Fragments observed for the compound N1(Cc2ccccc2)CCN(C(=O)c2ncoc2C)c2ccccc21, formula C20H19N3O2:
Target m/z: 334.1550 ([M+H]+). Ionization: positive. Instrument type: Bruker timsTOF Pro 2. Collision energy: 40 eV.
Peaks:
m/e  Relative intensity
243.101  29
242.093  38
228.078  45
226.099  9
224.131  56
224.083  15
223.124  57
215.106  12
214.099  7
210.067  11
174.080  8
133.077  60
132.069  10
119.061  11
110.024  100
91.055  13
CCS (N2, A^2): 176.5
